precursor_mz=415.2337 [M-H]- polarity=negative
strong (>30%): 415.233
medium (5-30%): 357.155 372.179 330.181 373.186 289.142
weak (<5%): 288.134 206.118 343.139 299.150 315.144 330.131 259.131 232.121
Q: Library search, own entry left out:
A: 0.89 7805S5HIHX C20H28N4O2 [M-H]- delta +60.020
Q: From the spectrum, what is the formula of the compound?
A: C22H32N4O4
Q: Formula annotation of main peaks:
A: 373.186 C19H25N4O4-, 372.179 C19H24N4O4-, 357.155 C18H21N4O4-
Q: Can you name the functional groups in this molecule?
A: carboxylic acid, imidazole, pyrimidine
Q: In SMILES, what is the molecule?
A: CCCn1c(=O)c2[nH]c(C34CCC(CCC(=O)O)(CC3)CC4)nc2n(CCC)c1=O
Q: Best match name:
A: Tonapofylline
Q: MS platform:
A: Orbitrap ID-X
Q: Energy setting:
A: stepped or merged NCE 20/60
